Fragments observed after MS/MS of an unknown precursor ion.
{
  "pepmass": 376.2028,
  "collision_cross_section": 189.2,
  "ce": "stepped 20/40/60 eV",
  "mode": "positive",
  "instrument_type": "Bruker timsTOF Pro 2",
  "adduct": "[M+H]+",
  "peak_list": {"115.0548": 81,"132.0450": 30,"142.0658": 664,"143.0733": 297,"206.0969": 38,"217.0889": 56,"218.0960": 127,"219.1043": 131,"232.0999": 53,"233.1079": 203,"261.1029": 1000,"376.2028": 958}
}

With [M+H]+ as the ion type, we get M = 376.2028 - 1.0073 = 375.1955.
How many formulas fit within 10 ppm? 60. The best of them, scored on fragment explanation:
C14H27FN7O2P +2.0 ppm, 86%
C23H25N3O2 +2.3 ppm, 95%
C13H23F2N9O2 +3.3 ppm, 66%
C18H26ClN7 +4.5 ppm, 77%
C16H22FN9O +6.4 ppm, 88%
Record: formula C23H25N3O2; mass accuracy +2.3 ppm; RDBE 13; chosen by fragment support.
Proposed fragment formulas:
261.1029 C17H13N2O+, loss of C6H13NO
233.1079 C16H13N2+, loss of C7H13NO2
232.0999 C16H12N2+, loss of C7H14NO2
218.0960 C16H12N+, loss of C7H14N2O2
217.0889 C16H11N+, loss of C7H15N2O2
143.0733 C10H9N+, loss of C13H17N2O2
142.0658 C10H8N+, loss of C13H18N2O2
The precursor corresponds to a C23H25N3O2 species with structure O=C(c1cccc(NCc2cnc3ccccc3c2)c1)N1CCC(CO)CC1.
